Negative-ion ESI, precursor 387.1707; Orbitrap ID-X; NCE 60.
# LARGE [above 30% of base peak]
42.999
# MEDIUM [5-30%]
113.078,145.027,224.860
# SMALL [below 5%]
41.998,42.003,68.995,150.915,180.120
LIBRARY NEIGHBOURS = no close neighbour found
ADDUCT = [M-H]-
FORMULA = C17H24BF3N2O4
DIAGNOSTIC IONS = 41.998 = cyanate
GROUPS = amide, benzene ring, trifluoromethyl
SMILES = CC(C)CC(NC(=O)C(C)(C)NC(=O)c1ccccc1C(F)(F)F)B(O)O
